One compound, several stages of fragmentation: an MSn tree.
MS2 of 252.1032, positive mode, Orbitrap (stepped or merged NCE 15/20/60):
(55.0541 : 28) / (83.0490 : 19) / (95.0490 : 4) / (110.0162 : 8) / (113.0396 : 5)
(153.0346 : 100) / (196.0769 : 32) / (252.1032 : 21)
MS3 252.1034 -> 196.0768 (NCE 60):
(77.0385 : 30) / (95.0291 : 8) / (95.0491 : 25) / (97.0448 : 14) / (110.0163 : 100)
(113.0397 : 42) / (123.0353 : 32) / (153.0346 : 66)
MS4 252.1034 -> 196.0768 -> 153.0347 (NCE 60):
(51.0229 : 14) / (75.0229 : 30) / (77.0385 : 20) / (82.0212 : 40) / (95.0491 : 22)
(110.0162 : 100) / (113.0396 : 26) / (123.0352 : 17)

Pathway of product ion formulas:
C13H15FNO3+ -(C3H4O)-> C10H11FNO2+ -(C2H5N)-> C8H6FO2+
Ion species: [M+H-H2O]+. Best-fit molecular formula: C13H16FNO4. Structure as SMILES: COc1ccc(C(=O)NC(C)C(C)C(=O)O)c(F)c1.
